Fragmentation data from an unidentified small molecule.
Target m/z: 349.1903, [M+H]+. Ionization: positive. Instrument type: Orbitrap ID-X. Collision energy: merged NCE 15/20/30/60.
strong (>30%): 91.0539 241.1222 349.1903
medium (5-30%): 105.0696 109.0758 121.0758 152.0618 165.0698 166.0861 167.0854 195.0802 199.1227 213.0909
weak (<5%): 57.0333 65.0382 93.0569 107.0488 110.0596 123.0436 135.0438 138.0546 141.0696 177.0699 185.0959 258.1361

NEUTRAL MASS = 348.1838
FRAGMENTS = 241.1222 C16H17O2+; 213.0909 C14H13O2+; 195.0802 C14H11O+; 167.0854 C13H11+; 166.0861 C9H12NO2+; 121.0758 C7H9N2+; 109.0758 C6H9N2+; 91.0539 C7H7+
FORMULA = C22H24N2O2
SMILES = c1cccc(COc2c(CNCc3ccccn3)cccc2OCC)c1
